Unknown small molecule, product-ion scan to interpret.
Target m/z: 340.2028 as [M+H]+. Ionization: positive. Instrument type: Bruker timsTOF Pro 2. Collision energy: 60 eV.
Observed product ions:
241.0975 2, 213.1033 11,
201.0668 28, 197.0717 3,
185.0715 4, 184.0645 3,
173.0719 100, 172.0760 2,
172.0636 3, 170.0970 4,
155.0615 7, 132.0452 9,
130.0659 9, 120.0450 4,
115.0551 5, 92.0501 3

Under [M+H]+, neutral M equals 340.2028 - 1.0073 = 339.1955 Da.
Considering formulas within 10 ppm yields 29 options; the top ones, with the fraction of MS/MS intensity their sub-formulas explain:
C11H27FN7O2P +2.2 ppm, 72%
C20H25N3O2 +2.5 ppm, 100%
C15H26ClN7 +5.0 ppm, 91%
C13H22FN9O +7.0 ppm, 87%
Going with C20H25N3O2 here - most fragments fit it, +2.5 ppm off, RDBE 10.
The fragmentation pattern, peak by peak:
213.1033 C13H13N2O+, loss of C7H13NO
201.0668 C11H9N2O2+, loss of C9H17N
185.0715 C11H9N2O+, loss of C9H17NO
173.0719 C10H9N2O+, loss of C10H17NO
155.0615 C10H7N2+, loss of C10H19NO2
Fragments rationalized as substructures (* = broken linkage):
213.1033 *CCc1nc2ccccc2c(=O)n1C1CC1
201.0668 *C(=O)CCc1nc2ccccc2c(=O)n1*
185.0715 *c1nc2ccccc2c(=O)n1C1CC1
173.0719 *CCc1nc2ccccc2c(=O)n1*
Structure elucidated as CCN(CC1CC1)C(=O)CCc1nc2ccccc2c(=O)n1C1CC1; its formula is C20H25N3O2.
